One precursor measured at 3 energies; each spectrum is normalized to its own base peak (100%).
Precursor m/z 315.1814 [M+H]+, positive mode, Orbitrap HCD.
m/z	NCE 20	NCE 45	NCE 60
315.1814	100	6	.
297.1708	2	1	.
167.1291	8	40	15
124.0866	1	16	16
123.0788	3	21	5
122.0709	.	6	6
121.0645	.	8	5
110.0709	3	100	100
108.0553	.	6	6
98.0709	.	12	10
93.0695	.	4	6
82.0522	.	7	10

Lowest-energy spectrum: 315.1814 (C17H23N4O2+) on top. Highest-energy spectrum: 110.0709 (C5H8N3+) on top.
{"formula": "C17H22N4O2", "smiles": "Cc1ccc(OCC(=O)N2CCN(c3nccn3C)CC2)cc1"}
